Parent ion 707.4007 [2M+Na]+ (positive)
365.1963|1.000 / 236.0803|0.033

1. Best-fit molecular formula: C19H26N4O2
2. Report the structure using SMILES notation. COC1CN(C(=O)NC(C)c2ccccc2-n2cccn2)CCC1C
3. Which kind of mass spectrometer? Bruker timsTOF Pro 2
4. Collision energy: stepped 20/40/60 eV
5. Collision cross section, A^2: 257.1
